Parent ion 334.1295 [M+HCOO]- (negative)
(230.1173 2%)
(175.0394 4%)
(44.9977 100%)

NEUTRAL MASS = 289.1314
FORMULA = C16H19NO4
PRECURSOR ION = C17H20NO6-
FRAGMENTS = 175.0394 C10H7O3-
SMILES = Cc1cc(=O)oc2cc(OCC(=O)NCC(C)C)ccc12
NAME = N-isobutyl-2-((4-methyl-2-oxo-2H-chromen-7-yl)oxy)acetamide
INSTRUMENT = Orbitrap ID-X
COLLISION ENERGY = 20% (normalized)
